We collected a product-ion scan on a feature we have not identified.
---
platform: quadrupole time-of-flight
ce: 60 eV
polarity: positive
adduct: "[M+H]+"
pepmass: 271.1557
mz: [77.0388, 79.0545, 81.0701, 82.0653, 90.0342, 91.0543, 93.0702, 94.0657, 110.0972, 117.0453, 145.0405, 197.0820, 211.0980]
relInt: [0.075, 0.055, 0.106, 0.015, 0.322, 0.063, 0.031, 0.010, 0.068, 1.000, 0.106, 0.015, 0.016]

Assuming [M+H]+, what neutral mass results? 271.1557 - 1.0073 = 270.1484 Da.
formula_candidates=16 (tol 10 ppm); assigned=C15H18N4O; error=+1.3 ppm; rdbe=9
Fragment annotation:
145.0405 C8H5N2O+, loss of C7H14N2
117.0453 C7H5N2+, loss of C8H14N2O
110.0972 C7H12N+, loss of C8H7N3O
93.0702 C7H9+, loss of C8H10N4O
91.0543 C7H7+, loss of C8H12N4O
90.0342 C6H4N+, loss of C9H15N3O
81.0701 C6H9+, loss of C9H10N4O
79.0545 C6H7+, loss of C9H12N4O
77.0388 C6H5+, loss of C9H14N4O
We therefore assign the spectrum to O=C(NC12CCCC1CNC2)c1cc2cccn2cn1, a compound of formula C15H18N4O.
